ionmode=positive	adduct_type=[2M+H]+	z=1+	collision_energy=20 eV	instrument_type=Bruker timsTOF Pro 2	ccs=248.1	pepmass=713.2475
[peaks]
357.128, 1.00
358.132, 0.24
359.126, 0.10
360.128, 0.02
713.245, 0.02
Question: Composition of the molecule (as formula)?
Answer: C19H20N2O3S
